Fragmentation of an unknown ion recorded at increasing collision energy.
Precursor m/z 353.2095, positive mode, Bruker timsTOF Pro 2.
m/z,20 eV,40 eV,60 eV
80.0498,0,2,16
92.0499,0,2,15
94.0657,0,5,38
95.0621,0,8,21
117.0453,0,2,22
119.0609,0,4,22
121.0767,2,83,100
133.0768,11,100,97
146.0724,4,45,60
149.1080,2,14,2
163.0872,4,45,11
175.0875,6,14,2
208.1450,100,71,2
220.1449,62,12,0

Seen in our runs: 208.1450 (C11H18N3O+) tops the low-energy scan, 121.0767 (C7H9N2+) tops the high-energy scan.
1. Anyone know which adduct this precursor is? [M+H]+
2. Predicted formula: C19H24N6O
3. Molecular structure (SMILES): CCN1C(=O)CCC(CNc2nccc(C)c2C#N)C1c1cnn(C)c1
